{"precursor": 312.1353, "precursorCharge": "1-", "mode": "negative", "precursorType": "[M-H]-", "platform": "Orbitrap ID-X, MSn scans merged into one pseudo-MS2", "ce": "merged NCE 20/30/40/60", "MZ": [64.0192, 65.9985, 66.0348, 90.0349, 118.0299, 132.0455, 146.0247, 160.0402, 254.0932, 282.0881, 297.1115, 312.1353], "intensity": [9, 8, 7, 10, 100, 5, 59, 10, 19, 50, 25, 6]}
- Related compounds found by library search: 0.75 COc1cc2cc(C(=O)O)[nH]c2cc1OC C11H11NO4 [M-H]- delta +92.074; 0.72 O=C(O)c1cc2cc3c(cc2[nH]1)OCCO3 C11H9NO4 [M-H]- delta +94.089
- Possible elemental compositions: C17H19N3O3 (-0.2 ppm), C15H21F2N3S (+0.5 ppm), C14H23ClF3NO (+1.8 ppm), C12H22F3N3OS (-3.2 ppm), C10H16FN9O2 (+4.7 ppm); 17 CHNOPSFCl formulas within 5 ppm
- What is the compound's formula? C17H19N3O3
- Assign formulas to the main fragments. 297.1115 C16H15N3O3-, 282.0881 C15H12N3O3-, 254.0932 C14H12N3O2-, 160.0402 C9H6NO2-, 118.0299 C7H4NO-, 90.0349 C6H4N-, 66.0348 C4H4N-, 64.0192 C4H2N-
- 2D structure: COc1cc2cc(C(=O)NCCn3cccc3)[nH]c2cc1OC
- Give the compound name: 5,6-dimethoxy-N-[2-(1H-pyrrol-1-yl)ethyl]-1H-indole-2-carboxamide
